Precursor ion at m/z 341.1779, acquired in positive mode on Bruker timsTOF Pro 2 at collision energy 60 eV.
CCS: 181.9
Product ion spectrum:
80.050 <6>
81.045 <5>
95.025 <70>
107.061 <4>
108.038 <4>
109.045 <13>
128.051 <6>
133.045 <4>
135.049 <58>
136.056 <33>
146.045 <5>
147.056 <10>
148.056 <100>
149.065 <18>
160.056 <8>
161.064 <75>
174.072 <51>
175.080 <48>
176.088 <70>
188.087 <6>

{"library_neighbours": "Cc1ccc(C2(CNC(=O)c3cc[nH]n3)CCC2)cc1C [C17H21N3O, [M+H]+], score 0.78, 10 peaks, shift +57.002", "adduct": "[M+H]+", "formula": "C19H21FN4O", "diagnostic_ions": "109.045 = fluorobenzyl", "rdbe": "11", "groups": "amide, benzene ring, indole, pyrazole, aryl fluoride", "smiles": "CC(C)(CNC(=O)c1ccnn1C1CC1)c1c[nH]c2cc(F)ccc12"}
